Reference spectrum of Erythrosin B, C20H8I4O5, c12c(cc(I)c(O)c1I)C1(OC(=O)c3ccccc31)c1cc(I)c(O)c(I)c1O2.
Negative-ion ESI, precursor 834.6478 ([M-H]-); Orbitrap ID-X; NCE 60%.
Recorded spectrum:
126.905:100
227.050:2
380.940:6
381.948:2
408.935:4
507.845:4
